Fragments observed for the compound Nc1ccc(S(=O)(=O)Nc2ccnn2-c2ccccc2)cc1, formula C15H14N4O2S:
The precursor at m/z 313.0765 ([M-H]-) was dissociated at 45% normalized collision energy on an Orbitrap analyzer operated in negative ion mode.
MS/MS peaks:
Intense: 156.0123 [C6H6NO2S-]
Moderate: 63.9623 [O2S-]	92.0504 [C6H6N-]	157.0644 [C9H7N3-]	313.0750 [C15H13N4O2S-]
Faint: 60.0089	107.0501	111.9987 [C5H4OS-]	116.0465	171.0232 [C6H7N2O2S-]
